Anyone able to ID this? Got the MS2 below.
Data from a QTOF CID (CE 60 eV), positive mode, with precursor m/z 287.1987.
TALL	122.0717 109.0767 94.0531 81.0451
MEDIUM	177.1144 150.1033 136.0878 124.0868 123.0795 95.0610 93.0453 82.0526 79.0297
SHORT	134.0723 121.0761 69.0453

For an [M+H]+ ion, the uncharged species has mass 287.1987 - 1.0073 = 286.1914 Da.
Neutral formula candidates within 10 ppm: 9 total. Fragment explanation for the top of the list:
C12H23FN6O -1.1 ppm, 98%
C15H22N6 +2.9 ppm, 100%
C14H27ClN4 -3.5 ppm, 73%
C12H26N6S -8.9 ppm, 98%
In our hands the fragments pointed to C15H22N6: +2.9 ppm, RDBE 8.
Major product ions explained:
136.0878 C7H10N3+, loss of C8H13N3
122.0717 C6H8N3+, loss of C9H15N3
109.0767 C6H9N2+, loss of C9H14N4
94.0531 C5H6N2+, loss of C10H17N4
81.0451 C4H5N2+, loss of C11H18N4
Rough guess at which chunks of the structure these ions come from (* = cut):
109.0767 *Cc1cnn(CC)c1
The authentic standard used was 4-{4-[(1-ethyl-1H-pyrazol-4-yl)methyl]piperazin-1-yl}-2-methylpyrimidine, C15H22N6, SMILES n1c(N2CCN(Cc3cnn(CC)c3)CC2)ccnc1C.
